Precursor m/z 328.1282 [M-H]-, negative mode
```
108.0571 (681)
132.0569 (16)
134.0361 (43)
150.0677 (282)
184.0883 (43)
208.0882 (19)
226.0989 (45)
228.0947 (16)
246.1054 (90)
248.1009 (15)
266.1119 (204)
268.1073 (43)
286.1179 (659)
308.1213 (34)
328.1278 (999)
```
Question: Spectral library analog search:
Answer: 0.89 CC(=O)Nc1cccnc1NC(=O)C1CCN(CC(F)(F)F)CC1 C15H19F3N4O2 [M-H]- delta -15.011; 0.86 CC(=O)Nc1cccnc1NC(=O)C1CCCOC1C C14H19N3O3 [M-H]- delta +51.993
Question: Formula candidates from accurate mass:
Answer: C15H18F3N3O2 (+1.1 ppm), C15H21F2N3OS (-5.7 ppm), C13H26ClFNO3P (+9.7 ppm), C10H16F5N7 (-9.9 ppm); 49 CHNOPSFCl formulas within 10 ppm
Question: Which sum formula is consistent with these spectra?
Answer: C15H18F3N3O2
Question: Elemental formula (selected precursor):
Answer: C15H17F3N3O2-
Question: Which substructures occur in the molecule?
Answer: amide; pyridine; trifluoromethyl
Question: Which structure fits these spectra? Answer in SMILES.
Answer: CC(=O)Nc1cccnc1NC(=O)C1CCCC(C(F)(F)F)C1
Question: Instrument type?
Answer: Bruker timsTOF Pro 2
Question: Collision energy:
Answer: stepped 20/40/60 eV
Question: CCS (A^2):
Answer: 174.2
